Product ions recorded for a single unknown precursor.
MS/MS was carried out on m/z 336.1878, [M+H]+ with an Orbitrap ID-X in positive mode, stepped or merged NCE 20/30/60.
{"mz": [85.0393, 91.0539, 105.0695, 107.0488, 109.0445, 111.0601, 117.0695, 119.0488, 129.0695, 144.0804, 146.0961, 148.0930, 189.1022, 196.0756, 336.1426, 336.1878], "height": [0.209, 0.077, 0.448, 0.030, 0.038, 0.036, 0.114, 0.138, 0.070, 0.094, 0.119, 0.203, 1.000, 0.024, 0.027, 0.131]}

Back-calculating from [M+H]+, 336.1878 - 1.0073 yields a neutral mass of 335.1805 Da.
Within 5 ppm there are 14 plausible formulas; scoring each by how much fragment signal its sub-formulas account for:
C8H21F4N9O 0.0 ppm, 62%
C18H23F2N3O -1.2 ppm, 99%
C13H21N9O2 -3.9 ppm, 88%
m/z 148.0930 fits C18H23F2N3O (as C7H12F2N+) and rules out C13H21N9O2.
Fragment-based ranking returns C18H23F2N3O; error = -1.2 ppm, RDBE = 8.
Fragment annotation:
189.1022 C11H13N2O+, loss of C7H11F2N
148.0930 C7H12F2N+, loss of C11H12N2O
146.0961 C10H12N+, loss of C8H12F2N2O
105.0695 C8H9+, loss of C10H15F2N3O
85.0393 C3H5N2O+, loss of C15H19F2N
Bond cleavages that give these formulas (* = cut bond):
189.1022 *C(=O)NCC1Cc2ccccc2CN1
148.0930 *N1CCC2(CC1)CC2(F)F
146.0961 *CC1Cc2ccccc2CN1
105.0695 *Cc1ccccc1C*
The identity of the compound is O=C(NCC1Cc2ccccc2CN1)N1CCC2(CC1)CC2(F)F, formula C18H23F2N3O.
No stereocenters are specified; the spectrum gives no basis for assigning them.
